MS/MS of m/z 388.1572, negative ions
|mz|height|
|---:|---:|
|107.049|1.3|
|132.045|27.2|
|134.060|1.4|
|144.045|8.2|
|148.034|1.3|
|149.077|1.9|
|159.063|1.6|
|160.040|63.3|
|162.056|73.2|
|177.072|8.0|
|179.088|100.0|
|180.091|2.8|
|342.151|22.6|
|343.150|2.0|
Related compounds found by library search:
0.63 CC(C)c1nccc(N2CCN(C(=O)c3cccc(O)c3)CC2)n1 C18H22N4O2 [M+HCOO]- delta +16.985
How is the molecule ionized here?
[M+HCOO]-
Which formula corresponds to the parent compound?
C20H22FNO3
Putative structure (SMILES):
O=C(NCc1cccc(CO)c1)C1(c2ccc(F)cc2)CCOCC1
Instrument:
Bruker timsTOF Pro 2
Which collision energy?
40 eV
CCS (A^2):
185.1
